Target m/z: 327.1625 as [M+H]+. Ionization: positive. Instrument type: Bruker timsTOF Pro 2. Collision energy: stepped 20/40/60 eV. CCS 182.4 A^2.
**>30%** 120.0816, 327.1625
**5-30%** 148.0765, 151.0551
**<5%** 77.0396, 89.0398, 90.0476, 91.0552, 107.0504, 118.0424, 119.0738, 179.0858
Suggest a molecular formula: C18H19FN4O
Write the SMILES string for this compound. CCn1c(NCc2ccc(C(=O)NC)cc2)nc2cc(F)ccc21
